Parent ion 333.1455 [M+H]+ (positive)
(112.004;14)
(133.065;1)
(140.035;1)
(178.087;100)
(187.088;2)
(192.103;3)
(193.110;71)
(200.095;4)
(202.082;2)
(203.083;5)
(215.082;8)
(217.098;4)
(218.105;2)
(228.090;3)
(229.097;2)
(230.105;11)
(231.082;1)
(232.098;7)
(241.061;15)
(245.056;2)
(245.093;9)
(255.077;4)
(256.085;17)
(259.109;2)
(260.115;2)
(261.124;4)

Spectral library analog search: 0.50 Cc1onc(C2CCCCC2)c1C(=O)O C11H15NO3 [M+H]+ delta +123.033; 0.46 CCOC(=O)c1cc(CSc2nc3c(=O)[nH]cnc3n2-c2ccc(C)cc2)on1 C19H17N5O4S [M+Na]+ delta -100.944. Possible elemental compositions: C18H16N6O (-1.0 ppm), C13H27F2O3PS (-1.3 ppm), C17H20N2O5 (+3.0 ppm), C13H26ClFO6 (-5.9 ppm); 58 CHNOPSFCl formulas within 10 ppm. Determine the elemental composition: C17H20N2O5. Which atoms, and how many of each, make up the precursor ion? C17H21N2O5+. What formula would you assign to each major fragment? 256.085 C14H12N2O3+, 245.093 C13H13N2O3+, 241.061 C13H9N2O3+, 215.082 C12H11N2O2+, 203.083 C11H11N2O2+, 193.110 C11H15NO2+, 178.087 C10H12NO2+, 112.004 C4H2NO3+. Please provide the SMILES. CCOc1nc(C(=O)N2CCCc3cc(OC)cc(OC)c32)co1. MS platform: Bruker timsTOF Pro 2. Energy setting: 40 eV. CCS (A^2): 176.7.
